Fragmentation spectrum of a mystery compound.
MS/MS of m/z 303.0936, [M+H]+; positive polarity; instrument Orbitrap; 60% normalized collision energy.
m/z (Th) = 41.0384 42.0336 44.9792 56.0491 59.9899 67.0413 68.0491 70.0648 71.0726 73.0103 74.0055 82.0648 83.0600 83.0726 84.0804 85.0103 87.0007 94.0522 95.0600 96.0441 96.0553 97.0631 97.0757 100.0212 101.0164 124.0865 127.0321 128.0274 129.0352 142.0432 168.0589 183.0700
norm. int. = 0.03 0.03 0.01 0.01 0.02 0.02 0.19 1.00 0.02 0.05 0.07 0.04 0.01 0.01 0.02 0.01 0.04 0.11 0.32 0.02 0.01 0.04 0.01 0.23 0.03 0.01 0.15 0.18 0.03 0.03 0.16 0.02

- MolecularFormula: C11H18N4O2S2
- Suggested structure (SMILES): Cc1nsc(N2CCC(N(C)S(=O)(=O)C3CC3)C2)n1
